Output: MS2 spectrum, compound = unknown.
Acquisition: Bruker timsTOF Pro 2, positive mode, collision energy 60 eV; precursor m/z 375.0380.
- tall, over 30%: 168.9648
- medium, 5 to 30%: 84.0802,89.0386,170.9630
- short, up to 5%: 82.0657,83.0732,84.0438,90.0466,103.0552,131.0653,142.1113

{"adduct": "[M+H]+", "formula": "C14H19BrN2O3S", "smiles": "NC1CCCN(C(=O)CS(=O)(=O)Cc2cccc(Br)c2)C1"}
